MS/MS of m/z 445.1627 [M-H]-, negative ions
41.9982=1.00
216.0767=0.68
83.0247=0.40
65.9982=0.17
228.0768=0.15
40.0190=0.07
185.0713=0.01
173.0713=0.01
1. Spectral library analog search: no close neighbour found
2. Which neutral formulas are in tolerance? C23H22N6O4 (-0.6 ppm), C13H28FN6O8P (+2.1 ppm), C14H30N4O10S (+3.8 ppm), C31H23FO2 (+4.0 ppm), C23H33ClF2S2 (+4.4 ppm); 113 CHNOPSFCl formulas within 5 ppm
3. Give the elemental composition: C23H22N6O4
4. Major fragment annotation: 228.0768 C12H10N3O2-; 41.9982 CNO-
5. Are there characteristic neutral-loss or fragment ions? 41.9982 = cyanate
6. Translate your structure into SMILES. Nc1c(Cc2c(N)n(Cc3ccccc3)c(=O)[nH]c2=O)c(=O)[nH]c(=O)n1Cc1ccccc1
7. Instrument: Orbitrap ID-X, MSn scans merged into one pseudo-MS2
8. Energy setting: stepped or merged NCE 15/20/40/60
